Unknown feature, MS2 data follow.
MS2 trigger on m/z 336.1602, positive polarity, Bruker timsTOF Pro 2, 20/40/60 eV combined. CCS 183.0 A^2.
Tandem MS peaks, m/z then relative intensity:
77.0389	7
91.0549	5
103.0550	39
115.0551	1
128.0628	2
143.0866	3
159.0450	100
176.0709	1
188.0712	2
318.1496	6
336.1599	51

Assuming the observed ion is [M+H]+, M is 336.1602 - 1.0073 = 335.1529 Da.
With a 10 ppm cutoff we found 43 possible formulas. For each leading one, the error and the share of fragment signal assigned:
C14H21N7OS +0.3 ppm, 100%
C21H21NO3 +2.3 ppm, 100%
C16H22ClN5O +4.9 ppm, 100%
Coverage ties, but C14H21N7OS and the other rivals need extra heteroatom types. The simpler C21H21NO3 is right (+2.3 ppm; RDBE 12).
Breaking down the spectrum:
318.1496 C21H20NO2+, loss of water (H2O)
159.0450 C10H7O2+, loss of C11H15NO
103.0550 C8H7+, loss of C13H15NO3
91.0549 C7H7+, loss of C14H15NO3
77.0389 C6H5+, loss of C15H17NO3; phenyl
Which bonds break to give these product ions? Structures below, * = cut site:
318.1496 *CC1(c2ccccc2)CCN(C(=O)c2cc3cccc(C)c3o2)C1
159.0450 *C(=O)c1cc2cccc(C)c2o1
77.0389 *c1ccccc1
Verdict: Cc1cccc2cc(C(=O)N3CCC(CO)(c4ccccc4)C3)oc12 (formula C21H21NO3).
